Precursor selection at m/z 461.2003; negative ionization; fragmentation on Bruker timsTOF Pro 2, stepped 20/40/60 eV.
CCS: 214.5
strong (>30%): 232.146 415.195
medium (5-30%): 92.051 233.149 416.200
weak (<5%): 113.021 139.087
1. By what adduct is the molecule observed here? [M+HCOO]-
2. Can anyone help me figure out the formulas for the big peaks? 415.195 C22H25F2N4O2-; 232.146 C13H18N3O-; 113.021 C6H3F2-; 92.051 C6H6N-
3. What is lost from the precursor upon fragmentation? CH2O2 (formic acid from the adduct) to 415.195
4. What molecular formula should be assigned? C22H26F2N4O2
5. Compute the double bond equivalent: 11
6. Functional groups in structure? amide, tertiary amine, urea, benzene ring, piperidine, aryl fluoride
7. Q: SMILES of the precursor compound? C1CN(CC(=O)Nc2ccccc2)CCC1NC(=O)NC(C)c1ccc(F)c(F)c1
